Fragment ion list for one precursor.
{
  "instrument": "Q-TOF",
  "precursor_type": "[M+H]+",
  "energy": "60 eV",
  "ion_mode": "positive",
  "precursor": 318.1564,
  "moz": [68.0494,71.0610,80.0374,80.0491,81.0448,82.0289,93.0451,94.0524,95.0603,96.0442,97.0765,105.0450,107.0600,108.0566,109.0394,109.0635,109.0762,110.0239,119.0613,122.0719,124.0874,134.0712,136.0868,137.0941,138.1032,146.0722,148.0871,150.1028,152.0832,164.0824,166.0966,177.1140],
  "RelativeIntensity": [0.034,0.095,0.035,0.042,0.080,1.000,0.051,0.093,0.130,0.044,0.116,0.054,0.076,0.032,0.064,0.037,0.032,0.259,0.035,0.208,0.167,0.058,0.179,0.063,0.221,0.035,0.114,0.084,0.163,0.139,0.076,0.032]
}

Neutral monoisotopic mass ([M+H]+): 318.1564 - 1.0073 = 317.1491 Da
31 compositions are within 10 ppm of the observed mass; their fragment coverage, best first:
C15H19N5O3 +1.1 ppm, 100%
C9H20N9O2P +4.3 ppm, 100%
C13H18F3N5O +8.8 ppm, 100%
C12H20FN5O4 -2.6 ppm, 99%
Tie-break: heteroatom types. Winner C15H19N5O3 (+1.1 ppm, RDBE 9); runner-up C9H20N9O2P needs more element kinds.
The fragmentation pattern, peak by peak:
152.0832 C7H10N3O+, loss of C8H10N2O2
138.1032 C7H12N3+, loss of C8H8N2O3
136.0868 C7H10N3+, loss of C8H10N2O3
124.0874 C6H10N3+, loss of C9H10N2O3
122.0719 C6H8N3+, loss of C9H12N2O3
110.0239 C5H4NO2+, loss of C10H16N4O
82.0289 C4H4NO+, loss of C11H16N4O2
Interpreted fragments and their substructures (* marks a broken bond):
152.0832 *OC(*)c1ccnc(N(C)C)n1
138.1032 *C(*)c1ccnc(N(C)C)n1
136.0868 *C(*)c1ccnc(N(C)C)n1
124.0874 *c1ccnc(N(C)C)n1
With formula C15H19N5O3, the structure that explains the spectrum is Cc1cc(C(=O)N2CCOC(c3ccnc(N(C)C)n3)C2)on1.
